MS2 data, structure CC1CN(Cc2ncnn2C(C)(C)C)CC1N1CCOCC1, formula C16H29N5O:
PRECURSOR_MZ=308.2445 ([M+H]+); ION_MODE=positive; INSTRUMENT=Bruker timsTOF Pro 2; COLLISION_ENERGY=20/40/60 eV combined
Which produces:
m/z 308.2452, h 100, annotation C16H30N5O+
m/z 252.1825, h 87, annotation C12H22N5O+
m/z 96.0813, h 66, annotation C6H10N+
m/z 183.1498, h 59, annotation C10H19N2O+
m/z 98.0970, h 32, annotation C6H12N+
m/z 165.1141, h 28, annotation C8H13N4+
m/z 111.0671, h 11, annotation C4H7N4+
m/z 100.0762, h 10, annotation C5H10NO+
m/z 82.0407, h 8, annotation C3H4N3+
m/z 128.0951, h 7
m/z 83.0738, h 7, annotation C5H9N+
m/z 82.0660, h 7, annotation C5H8N+
CCS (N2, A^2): 172.3
